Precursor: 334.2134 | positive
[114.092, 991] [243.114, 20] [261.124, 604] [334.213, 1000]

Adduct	[M+H]+
Formula	C18H27N3O3
Precursor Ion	C18H28N3O3+
Fragments	261.124 C14H17N2O3+, 114.092 C6H12NO+
Groups	amide, alcohol, tertiary amine, benzene ring, piperidine
Smiles	CC(C)CNC(=O)c1ccccc1NC(=O)CN1CCC(O)CC1
Instrument	Bruker timsTOF Pro 2
Collision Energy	20 eV
Ccs	190.0
